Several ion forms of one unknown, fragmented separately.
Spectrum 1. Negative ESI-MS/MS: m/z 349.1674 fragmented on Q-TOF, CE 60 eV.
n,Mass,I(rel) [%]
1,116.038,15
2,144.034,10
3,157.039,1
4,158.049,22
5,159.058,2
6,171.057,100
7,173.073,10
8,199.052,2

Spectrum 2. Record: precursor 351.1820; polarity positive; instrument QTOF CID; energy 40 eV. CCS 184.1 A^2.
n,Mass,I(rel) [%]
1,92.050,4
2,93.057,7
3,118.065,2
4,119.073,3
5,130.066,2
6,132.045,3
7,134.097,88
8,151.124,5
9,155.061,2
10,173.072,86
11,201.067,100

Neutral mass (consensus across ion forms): 350.1747 from 349.1674 as [M-H]-, 350.1747 from 351.1820 as [M+H]+
FORMULA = C20H22N4O2
FRAGMENTS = from the [M+H]+ precursor, 201.067 C11H9N2O2+, 173.072 C10H9N2O+, 151.124 C9H15N2+, 134.097 C9H12N+, 93.057 C6H7N+
SMILES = c12ccccc1nc(CCC(=O)NC(CCC)c1ccccn1)[nH]c2=O
